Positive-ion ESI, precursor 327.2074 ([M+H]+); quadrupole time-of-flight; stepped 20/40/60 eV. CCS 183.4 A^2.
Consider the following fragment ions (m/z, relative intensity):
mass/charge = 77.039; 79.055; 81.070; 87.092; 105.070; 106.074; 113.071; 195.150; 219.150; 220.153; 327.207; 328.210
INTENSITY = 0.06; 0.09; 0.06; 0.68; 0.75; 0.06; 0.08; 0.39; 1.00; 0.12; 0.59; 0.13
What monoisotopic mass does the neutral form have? 326.1994. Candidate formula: C20H26N2O2. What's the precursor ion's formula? C20H27N2O2+. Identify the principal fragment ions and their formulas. 219.150 C13H19N2O+; 105.070 C8H9+; 87.092 C4H11N2+. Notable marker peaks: 77.039 = phenyl. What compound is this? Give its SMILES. Cc1ccc(CC(=O)N2CCN(C(=O)CC3C=CCC3)CC2)cc1.
